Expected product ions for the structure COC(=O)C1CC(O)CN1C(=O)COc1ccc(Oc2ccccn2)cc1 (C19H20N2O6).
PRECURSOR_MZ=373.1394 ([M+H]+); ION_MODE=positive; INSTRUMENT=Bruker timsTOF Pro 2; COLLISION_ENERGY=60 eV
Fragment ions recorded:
ABUNDANT (above 30% of base peak):
78.034 [C5H4N+] 170.060 [C11H8NO+]
LESS ABUNDANT (5-30%):
86.061 [C4H8NO+] 96.045 [C5H6NO+] 115.055 130.087 [C6H12NO2+] 141.058 [C10H7N+] 144.081 [C10H10N+] 159.068 [C10H9NO+] 172.076 [C11H10NO+] 186.056 [C11H8NO2+] 200.071 [C12H10NO2+]
CCS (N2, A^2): 179.7
